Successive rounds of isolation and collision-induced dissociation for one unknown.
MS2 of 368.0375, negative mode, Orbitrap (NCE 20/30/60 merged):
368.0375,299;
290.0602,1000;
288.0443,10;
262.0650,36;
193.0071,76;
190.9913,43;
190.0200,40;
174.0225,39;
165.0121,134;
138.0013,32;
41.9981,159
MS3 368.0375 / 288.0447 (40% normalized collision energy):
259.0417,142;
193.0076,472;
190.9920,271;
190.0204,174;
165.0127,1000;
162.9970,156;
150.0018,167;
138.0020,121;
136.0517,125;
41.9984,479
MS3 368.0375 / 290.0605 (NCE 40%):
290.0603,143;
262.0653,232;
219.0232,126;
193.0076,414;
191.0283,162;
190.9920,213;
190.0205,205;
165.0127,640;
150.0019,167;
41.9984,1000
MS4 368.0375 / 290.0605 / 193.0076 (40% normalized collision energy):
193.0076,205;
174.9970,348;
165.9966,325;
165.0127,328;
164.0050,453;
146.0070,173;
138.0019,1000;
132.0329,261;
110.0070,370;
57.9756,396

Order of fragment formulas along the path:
C14H14N3O5S2-, minus CH4O2S gives C13H10N3O3S-
C14H14N3O5S2-, minus CH2O2S gives C13H12N3O3S-, minus C5H7NO gives C8H5N2O2S-
1. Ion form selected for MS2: [M-H]-
2. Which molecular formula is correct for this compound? C14H15N3O5S2
3. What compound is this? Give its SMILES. C1CC(C(=O)Nc2nc3cc4c(cc3s2)OCO4)N(S(C)(=O)=O)C1
